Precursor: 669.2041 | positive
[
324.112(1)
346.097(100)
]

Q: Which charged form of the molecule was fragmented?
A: [2M+Na]+
Q: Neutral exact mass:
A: 323.1070
Q: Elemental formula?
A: C18H14FN3O2
Q: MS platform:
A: Bruker timsTOF Pro 2
Q: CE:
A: stepped 20/40/60 eV
Q: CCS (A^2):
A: 235.7
